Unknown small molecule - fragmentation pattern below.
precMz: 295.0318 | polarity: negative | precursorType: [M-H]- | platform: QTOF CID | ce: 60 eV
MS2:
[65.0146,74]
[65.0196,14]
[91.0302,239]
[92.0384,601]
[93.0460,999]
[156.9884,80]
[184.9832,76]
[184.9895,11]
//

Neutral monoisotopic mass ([M-H]-): 295.0318 + 1.0073 = 296.0391 Da
Formula: C13H13ClN2O2S, +1.5 ppm, RDBE 8 (one of 74 candidates at 10 ppm).
Product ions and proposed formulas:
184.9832 C8H6ClOS-, loss of C5H6N2O
156.9884 C7H6ClS-, loss of C6H6N2O2
93.0460 C5H5N2-, loss of C8H7ClO2S
92.0384 C5H4N2-, loss of C8H8ClO2S
91.0302 C5H3N2-, loss of C8H9ClO2S
Formula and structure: C13H13ClN2O2S; Cc1cc(S(=O)(=O)Nc2ccncc2)c(C)cc1Cl
